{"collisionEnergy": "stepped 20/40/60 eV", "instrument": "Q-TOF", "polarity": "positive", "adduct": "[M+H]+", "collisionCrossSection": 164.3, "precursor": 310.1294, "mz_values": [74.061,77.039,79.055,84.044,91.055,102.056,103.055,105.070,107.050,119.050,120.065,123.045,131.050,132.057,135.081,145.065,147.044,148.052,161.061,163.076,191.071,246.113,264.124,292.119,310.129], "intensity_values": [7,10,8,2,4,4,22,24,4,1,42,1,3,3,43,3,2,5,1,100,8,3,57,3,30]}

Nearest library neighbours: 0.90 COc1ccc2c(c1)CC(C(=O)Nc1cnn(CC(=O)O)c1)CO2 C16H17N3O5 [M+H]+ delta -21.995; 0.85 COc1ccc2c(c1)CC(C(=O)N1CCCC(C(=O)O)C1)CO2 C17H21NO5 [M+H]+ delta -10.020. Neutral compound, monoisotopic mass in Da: 309.1212. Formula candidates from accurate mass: C8H17ClFN9O (-2.4 ppm), C15H19NO6 (+2.9 ppm), C15H20ClN3O2 (-7.4 ppm); 28 CHNOPSFCl formulas within 10 ppm. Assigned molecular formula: C15H19NO6. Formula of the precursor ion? C15H20NO6+. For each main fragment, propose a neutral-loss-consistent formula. 264.124 C14H18NO4+, 163.076 C10H11O2+, 135.081 C9H11O+, 120.065 C4H10NO3+, 105.070 C8H9+. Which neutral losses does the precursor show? CH2O2 (formic acid (or H2O + CO)) to 264.124. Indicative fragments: 91.055 = benzyl/tropylium, 77.039 = phenyl. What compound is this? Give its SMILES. COc1ccc2c(c1)CC(C(=O)NCC(C)(O)C(=O)O)CO2.
